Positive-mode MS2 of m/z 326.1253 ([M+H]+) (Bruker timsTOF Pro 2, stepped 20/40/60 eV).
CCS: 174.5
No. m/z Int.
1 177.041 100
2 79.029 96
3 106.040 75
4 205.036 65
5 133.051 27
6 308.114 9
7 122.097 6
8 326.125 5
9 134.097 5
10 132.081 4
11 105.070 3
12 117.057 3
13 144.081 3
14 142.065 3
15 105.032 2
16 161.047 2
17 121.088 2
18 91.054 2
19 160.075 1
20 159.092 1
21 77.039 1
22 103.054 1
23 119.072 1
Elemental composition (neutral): C16H15N5O3
Which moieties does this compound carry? amide, benzene ring, pyrimidine
Output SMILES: Cc1cccc(NC(=O)Cn2c(-c3ncccn3)noc2=O)c1C
